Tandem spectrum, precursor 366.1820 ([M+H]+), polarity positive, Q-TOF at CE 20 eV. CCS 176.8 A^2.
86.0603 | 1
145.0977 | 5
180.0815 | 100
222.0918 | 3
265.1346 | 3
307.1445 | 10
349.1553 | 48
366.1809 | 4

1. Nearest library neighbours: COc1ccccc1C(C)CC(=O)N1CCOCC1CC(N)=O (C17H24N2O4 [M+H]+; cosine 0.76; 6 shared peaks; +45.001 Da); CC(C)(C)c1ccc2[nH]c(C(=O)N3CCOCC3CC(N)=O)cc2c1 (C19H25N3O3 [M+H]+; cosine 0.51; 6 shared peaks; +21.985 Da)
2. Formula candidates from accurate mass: C21H23N3O3 (+2.1 ppm), C14H20FN9O2 (+6.4 ppm), C21H26ClF2N (+7.0 ppm), C15H28ClN3O5 (+8.1 ppm), C19H22F3N3O (+8.8 ppm); 55 CHNOPSFCl formulas within 10 ppm
3. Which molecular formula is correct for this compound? C21H23N3O3
4. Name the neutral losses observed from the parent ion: H3N (ammonia) to 349.1553
5. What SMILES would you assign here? C(=O)(CCn1c2ccccc2c2ccccc21)N1CCOCC1CC(N)=O
